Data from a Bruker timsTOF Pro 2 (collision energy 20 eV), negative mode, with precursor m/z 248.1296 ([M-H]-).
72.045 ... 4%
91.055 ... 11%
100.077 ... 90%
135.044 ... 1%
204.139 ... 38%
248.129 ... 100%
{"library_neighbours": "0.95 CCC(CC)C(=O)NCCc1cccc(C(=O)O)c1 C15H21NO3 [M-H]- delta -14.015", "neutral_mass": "249.1365", "candidate_formulas": "C14H19NO3 (+1.5 ppm), C12H21F2NS (+2.4 ppm), C11H20FNO4 (-3.1 ppm); 8 CHNOPSFCl formulas within 10 ppm", "formula": "C14H19NO3", "precursor_ion": "C14H18NO3-", "fragments": "204.139 C13H18NO-, 100.077 C5H10NO-, 91.055 C7H7-, 72.045 C3H6NO-", "rdbe": "6", "name": "3-[2-(2-methylbutanamido)ethyl]benzoic acid", "smiles": "CCC(C)C(=O)NCCc1cccc(C(=O)O)c1"}
